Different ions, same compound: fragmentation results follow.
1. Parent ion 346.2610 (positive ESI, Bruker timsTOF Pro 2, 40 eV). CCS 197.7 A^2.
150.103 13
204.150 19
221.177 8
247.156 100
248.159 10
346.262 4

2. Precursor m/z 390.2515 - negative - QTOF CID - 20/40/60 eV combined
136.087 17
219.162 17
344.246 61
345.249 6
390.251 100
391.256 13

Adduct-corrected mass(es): 345.2537 from 346.2610 as [M+H]+; 345.2533 from 390.2515 as [M+HCOO]-.
Formula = C19H31N5O
Fragments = from the [M+HCOO]- precursor, 344.246 C19H30N5O-, 219.162 C12H19N4-, 136.087 C7H10N3-
Smiles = CC(C)c1nccc(N2CCC(NC(=O)NC3CCCCC3)CC2)n1
Name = 1-cyclohexyl-3-{1-[2-(propan-2-yl)pyrimidin-4-yl]piperidin-4-yl}urea
